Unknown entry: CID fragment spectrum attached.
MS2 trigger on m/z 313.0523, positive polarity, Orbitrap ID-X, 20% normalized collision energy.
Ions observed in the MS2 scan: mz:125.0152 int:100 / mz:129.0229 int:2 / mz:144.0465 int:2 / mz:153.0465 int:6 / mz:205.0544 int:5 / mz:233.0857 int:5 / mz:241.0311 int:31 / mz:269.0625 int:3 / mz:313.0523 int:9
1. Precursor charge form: [M+H]+
2. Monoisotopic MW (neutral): 312.0448
3. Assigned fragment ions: 241.0311 C9H10ClN4S+, 233.0857 C11H13N4S+, 125.0152 C7H6Cl+
4. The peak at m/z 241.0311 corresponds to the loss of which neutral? C3H4O2
5. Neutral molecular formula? C12H13ClN4O2S
6. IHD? 8
7. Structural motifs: carbamate; thioether; benzene ring; aryl chloride
8. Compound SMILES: CCOC(=O)Nc1nc(SCc2ccc(Cl)cc2)n[nH]1
9. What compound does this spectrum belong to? ethyl 5-[(4-chlorobenzyl)sulfanyl]-4H-1,2,4-triazol-3-ylcarbamate
